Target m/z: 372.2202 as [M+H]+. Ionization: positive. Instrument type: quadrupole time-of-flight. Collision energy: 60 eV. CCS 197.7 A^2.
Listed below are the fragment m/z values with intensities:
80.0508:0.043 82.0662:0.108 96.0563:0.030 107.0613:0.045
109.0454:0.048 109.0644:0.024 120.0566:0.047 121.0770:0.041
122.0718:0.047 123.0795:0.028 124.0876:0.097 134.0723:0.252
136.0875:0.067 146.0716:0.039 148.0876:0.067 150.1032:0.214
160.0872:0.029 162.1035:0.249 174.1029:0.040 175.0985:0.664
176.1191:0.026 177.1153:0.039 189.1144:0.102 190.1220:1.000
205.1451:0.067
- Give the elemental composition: C20H26FN5O
- SMILES: CN(Cc1ccccc1F)C(=O)CN1CCN(c2cc(C3CC3)n[nH]2)CC1
